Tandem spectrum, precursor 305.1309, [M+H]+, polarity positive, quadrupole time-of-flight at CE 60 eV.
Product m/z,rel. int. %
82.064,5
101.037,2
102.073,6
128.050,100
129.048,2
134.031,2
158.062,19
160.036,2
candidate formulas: C8H22ClFN6OS (-4.0 ppm), C16H17FN2O3 (+4.3 ppm), C16H17F5 (-4.7 ppm), C13H21ClF4O (+6.3 ppm), C10H18FN6O2P (+7.7 ppm); 43 CHNOPSFCl formulas within 10 ppm
formula: C16H17FN2O3
fragments: 158.062 C7H9FNO2+; 128.050 C9H6N+; 102.073 C5H9FN+; 82.064 C5H8N+
smiles: O=C(Cn1ccc2ccccc2c1=O)N1CC(F)CC1CO
